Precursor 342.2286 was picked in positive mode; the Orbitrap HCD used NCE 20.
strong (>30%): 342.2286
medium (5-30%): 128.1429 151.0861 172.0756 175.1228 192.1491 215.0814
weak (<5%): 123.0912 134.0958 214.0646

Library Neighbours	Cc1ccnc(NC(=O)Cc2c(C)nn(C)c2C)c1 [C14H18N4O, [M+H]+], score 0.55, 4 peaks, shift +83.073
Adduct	[M+H]+
Formula	C19H27N5O
Fragments	192.1491 C11H18N3+, 175.1228 C11H15N2+, 151.0861 C8H11N2O+, 134.0958 C9H12N+, 123.0912 C7H11N2+
Smiles	CC(C)n1ccc(CC(=O)N2CCc3nc(C(C)(C)C)ncc3C2)n1
